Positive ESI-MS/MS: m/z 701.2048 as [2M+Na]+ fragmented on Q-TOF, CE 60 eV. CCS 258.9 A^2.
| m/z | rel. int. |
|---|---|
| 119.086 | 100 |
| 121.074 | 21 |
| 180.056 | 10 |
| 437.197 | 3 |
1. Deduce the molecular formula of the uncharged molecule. C15H21N3O2S2
2. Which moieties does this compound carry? sulfone, benzene ring
3. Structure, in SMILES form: Cc1cccc(C)c1CS(=O)(=O)c1nnc(NCC(C)C)s1
